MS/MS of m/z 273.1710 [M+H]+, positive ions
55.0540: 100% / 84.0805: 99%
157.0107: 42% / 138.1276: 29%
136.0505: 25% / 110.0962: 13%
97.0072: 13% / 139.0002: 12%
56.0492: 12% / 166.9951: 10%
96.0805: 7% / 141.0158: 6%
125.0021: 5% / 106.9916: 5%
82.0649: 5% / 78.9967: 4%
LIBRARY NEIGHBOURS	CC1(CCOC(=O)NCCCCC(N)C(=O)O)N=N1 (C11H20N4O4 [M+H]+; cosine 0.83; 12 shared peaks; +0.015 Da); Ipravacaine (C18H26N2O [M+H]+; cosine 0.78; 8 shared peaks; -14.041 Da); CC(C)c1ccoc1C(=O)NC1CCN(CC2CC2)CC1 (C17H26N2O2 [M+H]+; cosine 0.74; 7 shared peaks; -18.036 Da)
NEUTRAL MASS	272.1637
CANDIDATE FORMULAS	C15H20N4O (0.0 ppm), C7H22ClFN8 (-1.0 ppm), C15H28S2 (+1.8 ppm), C10H20F4N4 (+4.8 ppm), C14H24O5 (+5.0 ppm); 6 CHNOPSFCl formulas within 5 ppm
FORMULA	C15H20N4O
PRECURSOR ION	C15H21N4O+
FRAGMENTS	138.1276 C9H16N+, 136.0505 C6H6N3O+, 110.0962 C7H12N+, 96.0805 C6H10N+, 84.0805 C5H10N+, 82.0649 C5H8N+, 56.0492 C3H6N+, 55.0540 C4H7+
SMILES	O=c1[nH]c2cccnc2n1C1CCCN(CC2CC2)C1
INSTRUMENT	Orbitrap ID-X
COLLISION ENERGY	60% (normalized)
